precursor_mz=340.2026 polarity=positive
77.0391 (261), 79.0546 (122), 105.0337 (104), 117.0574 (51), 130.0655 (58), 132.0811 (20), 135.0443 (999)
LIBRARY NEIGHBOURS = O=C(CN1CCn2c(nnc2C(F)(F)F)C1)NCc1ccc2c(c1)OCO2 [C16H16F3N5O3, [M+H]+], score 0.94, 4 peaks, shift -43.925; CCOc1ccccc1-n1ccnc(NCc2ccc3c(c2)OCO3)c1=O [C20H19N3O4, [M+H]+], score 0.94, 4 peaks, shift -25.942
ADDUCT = [M+H]+
NEUTRAL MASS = 339.1947
CANDIDATE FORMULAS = C20H25N3O2 (+1.9 ppm), C15H26ClN7 (+4.4 ppm), C14H30ClN3O4 (+8.4 ppm), C15H23F2N7 (-8.8 ppm), C16H21N9 (+9.8 ppm); 29 CHNOPSFCl formulas within 10 ppm
FORMULA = C20H25N3O2
DIAGNOSTIC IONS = 77.0391 = phenyl
SMILES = CN(Cc1cccc2c1OCO2)CC1CCN(C)C1c1cccnc1
INSTRUMENT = Bruker timsTOF Pro 2
COLLISION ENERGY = 60 eV
CCS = 175.8
